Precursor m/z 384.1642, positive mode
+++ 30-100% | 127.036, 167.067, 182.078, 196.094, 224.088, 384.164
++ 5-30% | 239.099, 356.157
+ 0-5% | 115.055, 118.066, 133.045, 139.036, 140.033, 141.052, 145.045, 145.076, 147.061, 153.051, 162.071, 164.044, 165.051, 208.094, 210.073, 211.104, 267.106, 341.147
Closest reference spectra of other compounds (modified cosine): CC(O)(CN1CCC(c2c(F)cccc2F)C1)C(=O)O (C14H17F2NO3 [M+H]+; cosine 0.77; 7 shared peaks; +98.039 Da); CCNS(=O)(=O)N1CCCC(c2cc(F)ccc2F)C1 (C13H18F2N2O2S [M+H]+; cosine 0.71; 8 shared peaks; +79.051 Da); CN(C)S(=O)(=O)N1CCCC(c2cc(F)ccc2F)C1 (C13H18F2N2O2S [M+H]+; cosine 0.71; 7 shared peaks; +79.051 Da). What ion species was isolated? [M+H]+. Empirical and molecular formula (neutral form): C20H19F2N5O. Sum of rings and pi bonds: 13. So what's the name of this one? 1-[3-(2,6-difluorophenyl)pyrrolidin-1-yl]-2-[5-(4-methylphenyl)-2H-1,2,3,4-tetrazol-2-yl]ethan-1-one. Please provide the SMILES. Cc1ccc(-c2nnn(CC(=O)N3CCC(c4c(F)cccc4F)C3)n2)cc1. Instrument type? Bruker timsTOF Pro 2. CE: stepped 20/40/60 eV. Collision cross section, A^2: 199.7.
